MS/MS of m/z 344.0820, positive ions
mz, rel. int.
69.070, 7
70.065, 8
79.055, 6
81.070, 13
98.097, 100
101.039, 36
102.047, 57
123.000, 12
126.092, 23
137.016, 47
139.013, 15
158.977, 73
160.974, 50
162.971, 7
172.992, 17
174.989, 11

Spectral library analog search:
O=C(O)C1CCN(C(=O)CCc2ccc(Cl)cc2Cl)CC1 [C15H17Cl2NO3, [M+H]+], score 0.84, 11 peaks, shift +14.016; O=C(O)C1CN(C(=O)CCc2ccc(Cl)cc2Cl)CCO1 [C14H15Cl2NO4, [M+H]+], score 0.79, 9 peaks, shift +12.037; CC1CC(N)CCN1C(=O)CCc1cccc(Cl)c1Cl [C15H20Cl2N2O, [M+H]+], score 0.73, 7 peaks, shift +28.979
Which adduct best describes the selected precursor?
[M+H]+
Candidate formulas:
C11H16ClF2N3O5 (+0.2 ppm), C16H19Cl2NO3 (+1.5 ppm), C13H7F2N9O (+1.6 ppm), C16H6FN9 (+5.0 ppm), C17H14ClN3O3 (+6.9 ppm); 93 CHNOPSFCl formulas within 10 ppm
Which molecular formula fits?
C16H19Cl2NO3
Major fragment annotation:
172.992 C8H7Cl2+; 158.977 C7H5Cl2+; 137.016 C8H6Cl+; 126.092 C7H12NO+; 102.047 C8H6+; 101.039 C8H5+; 98.097 C6H12N+; 81.070 C6H9+
Deduced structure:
c1cc(Cl)c(Cl)cc1CCC(=O)N1CC(C(=O)O)CCC1C
MS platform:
Bruker timsTOF Pro 2
Collision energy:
60 eV
Collision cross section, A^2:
176.3
